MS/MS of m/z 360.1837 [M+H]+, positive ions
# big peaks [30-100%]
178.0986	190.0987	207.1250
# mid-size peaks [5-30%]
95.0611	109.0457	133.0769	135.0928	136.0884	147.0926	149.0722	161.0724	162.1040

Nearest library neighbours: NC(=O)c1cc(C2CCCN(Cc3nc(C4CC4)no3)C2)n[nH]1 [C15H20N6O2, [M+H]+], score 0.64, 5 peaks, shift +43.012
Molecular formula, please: C18H22FN5O2
Ion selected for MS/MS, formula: C18H23FN5O2+
2D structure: Cn1cc(C2CN(CC(=O)NCc3ccccc3F)CC2C(N)=O)cn1
Instrument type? Bruker timsTOF Pro 2
CE: 40 eV
CCS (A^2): 192.2
